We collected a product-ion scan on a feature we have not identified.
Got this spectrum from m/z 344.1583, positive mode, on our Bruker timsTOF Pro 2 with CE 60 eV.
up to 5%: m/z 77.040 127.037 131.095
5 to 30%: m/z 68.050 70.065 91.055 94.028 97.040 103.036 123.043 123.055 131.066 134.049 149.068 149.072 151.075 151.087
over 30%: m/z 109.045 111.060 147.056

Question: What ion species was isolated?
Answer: [M+H]+
Question: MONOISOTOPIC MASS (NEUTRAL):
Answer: 343.1508
Question: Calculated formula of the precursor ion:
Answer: C16H21F3N3O2+
Question: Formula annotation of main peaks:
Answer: 131.066 C7H9F2+, 123.043 C5H6F3+, 111.060 C7H8F+, 109.045 C7H6F+, 94.028 C5H4NO+
Question: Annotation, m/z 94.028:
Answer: C5H4NO+
Question: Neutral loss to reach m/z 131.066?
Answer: C9H12FN3O2
Question: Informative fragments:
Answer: 70.065 = pyrrolinium (proline/pyrrolidine immonium)
Question: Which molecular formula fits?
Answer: C16H20F3N3O2
Question: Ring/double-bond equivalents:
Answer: 7
Question: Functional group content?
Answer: amide, phenol, pyrrolidine, trifluoromethyl
Question: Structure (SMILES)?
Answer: O=C(C1CCCC(C(F)(F)F)C1)N1CCCC1c1ccc(O)nn1
